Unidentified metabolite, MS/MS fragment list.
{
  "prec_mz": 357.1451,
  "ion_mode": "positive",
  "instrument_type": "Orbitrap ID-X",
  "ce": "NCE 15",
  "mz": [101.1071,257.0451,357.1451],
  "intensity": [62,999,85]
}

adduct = [M+H]+
formula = C20H24N2S2
groups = tertiary amine, thioether, benzene ring, piperazine
smiles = CSc1ccc2c(c1)C(N1CCN(C)CC1)Cc1ccccc1S2
